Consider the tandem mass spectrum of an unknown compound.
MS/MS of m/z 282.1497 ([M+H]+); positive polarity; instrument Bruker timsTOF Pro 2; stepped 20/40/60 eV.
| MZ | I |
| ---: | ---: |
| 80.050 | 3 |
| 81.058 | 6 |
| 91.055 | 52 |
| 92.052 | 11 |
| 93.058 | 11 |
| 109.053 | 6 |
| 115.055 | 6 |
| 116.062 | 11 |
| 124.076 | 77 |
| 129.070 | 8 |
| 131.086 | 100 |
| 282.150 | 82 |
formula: C18H19NO2
smiles: COc1cccc(NC(=O)C2CCCc3ccccc32)c1
name: N-(3-methoxyphenyl)-1,2,3,4-tetrahydronaphthalene-1-carboxamide
